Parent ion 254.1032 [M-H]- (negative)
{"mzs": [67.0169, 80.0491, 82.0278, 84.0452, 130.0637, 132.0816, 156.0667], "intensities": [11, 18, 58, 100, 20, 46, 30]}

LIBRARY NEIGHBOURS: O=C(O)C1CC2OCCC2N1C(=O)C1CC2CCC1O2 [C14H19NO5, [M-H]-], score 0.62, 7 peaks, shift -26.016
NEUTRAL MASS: 255.1107
FORMULA: C12H17NO5
FRAGMENTS: 156.0667 C7H10NO3-, 132.0816 C9H10N-, 130.0637 C6H10O3-, 84.0452 C4H6NO-, 80.0491 C5H6N-
GROUPS: carboxylic acid, amide, pyrrolidine
SMILES: O1CCCC1C(=O)N1C(C(=O)O)CC2OCCC21
NAME: (3aRS,5RS,6aRS)-4-[(2S)-oxolane-2-carbonyl]-hexahydro-2H-furo[3,2-b]pyrrole-5-carboxylic acid
INSTRUMENT: Bruker timsTOF Pro 2
COLLISION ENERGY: 60 eV
CCS: 178.7
